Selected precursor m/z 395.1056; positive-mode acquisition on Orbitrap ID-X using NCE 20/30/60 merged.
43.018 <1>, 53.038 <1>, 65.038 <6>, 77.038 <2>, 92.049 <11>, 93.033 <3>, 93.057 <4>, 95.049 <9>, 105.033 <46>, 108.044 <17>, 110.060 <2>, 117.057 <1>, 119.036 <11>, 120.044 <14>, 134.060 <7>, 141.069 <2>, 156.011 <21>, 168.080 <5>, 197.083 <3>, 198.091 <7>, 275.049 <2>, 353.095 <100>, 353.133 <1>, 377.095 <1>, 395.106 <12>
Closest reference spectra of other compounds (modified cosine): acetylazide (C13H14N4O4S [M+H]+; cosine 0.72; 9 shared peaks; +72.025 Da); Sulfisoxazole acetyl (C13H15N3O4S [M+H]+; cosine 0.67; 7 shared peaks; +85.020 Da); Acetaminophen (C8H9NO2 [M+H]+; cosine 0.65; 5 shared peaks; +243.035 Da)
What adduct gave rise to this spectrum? [M+H]+
Candidate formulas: C19H20FO6P (+0.4 ppm), C21H18N2O4S (-1.0 ppm), C10H14F3N10O2P (-1.9 ppm); 96 CHNOPSFCl formulas within 5 ppm
Which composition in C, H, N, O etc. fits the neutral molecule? C21H18N2O4S
Annotated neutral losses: C2H2O (ketene) to 353.095
List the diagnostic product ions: 105.033 = benzoyl
Substructure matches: amide, ketone, aniline nitrogen, sulfonamide, benzene ring
Any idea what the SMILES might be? CC(=O)Nc1ccc(S(=O)(=O)Nc2ccc(C(=O)c3ccccc3)cc2)cc1
